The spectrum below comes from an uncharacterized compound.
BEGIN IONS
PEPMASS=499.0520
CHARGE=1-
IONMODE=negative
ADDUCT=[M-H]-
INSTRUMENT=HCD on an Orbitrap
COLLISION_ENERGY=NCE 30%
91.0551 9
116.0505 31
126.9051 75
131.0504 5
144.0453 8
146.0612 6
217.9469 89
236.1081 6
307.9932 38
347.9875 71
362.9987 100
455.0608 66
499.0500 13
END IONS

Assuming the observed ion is [M-H]-, M is 499.0520 + 1.0073 = 500.0593 Da.
Elemental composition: C23H21IN2O3, -0.8 ppm, RDBE 14.
Major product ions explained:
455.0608 C22H20IN2O-, loss of carbon dioxide (CO2)
362.9987 C15H12IN2O-, loss of C8H8O2
347.9875 C15H11INO-, loss of C8H9NO2
236.1081 C16H14NO-, loss of C7H6INO2
217.9469 C6H5IN-, loss of C17H15NO3
144.0453 C9H6NO-, loss of C14H14INO2
126.9051 I-, loss of C23H20N2O3; iodide
116.0505 C8H6N-, loss of C15H14INO3
91.0551 C7H7-, loss of C16H13IN2O3
Likely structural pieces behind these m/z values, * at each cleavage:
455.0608 *c1cc(I)ccc1NC(=O)C(Cc1ccccc1)NCc1ccccc1
347.9875 *c1cc(I)ccc1NC(=O)C(*)Cc1ccccc1
236.1081 *C(=O)C(Cc1ccccc1)NCc1ccccc1
217.9469 *Nc1ccc(I)cc1*
It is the C23H21IN2O3 compound drawn as O=C(O)c1cc(I)ccc1NC(=O)C(Cc1ccccc1)NCc1ccccc1.
